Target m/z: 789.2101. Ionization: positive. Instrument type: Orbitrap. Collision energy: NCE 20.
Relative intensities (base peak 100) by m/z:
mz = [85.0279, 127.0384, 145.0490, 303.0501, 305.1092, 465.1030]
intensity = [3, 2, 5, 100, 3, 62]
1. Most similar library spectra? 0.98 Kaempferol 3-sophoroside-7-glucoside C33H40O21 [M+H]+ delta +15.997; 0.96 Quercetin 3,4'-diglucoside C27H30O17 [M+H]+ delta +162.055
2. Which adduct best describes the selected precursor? [M+H]+
3. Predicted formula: C33H40O22
4. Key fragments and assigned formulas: 465.1030 C21H21O12+; 303.0501 C15H11O7+; 145.0490 C6H9O4+
5. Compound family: Phenylpropanoids and polyketides > Flavonoids
6. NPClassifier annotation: Shikimates and Phenylpropanoids; Flavonoids
7. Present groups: phenol; alcohol; glycoside; benzene ring
8. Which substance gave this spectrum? Quercetin 3-O-beta-D-glucose-7-O-beta-D-gentiobioside
9. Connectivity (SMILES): O=c1c(OC2OC(CO)C(O)C(O)C2O)c(-c2ccc(O)c(O)c2)oc2cc(OC3OC(COC4OC(CO)C(O)C(O)C4O)C(O)C(O)C3O)cc(O)c12
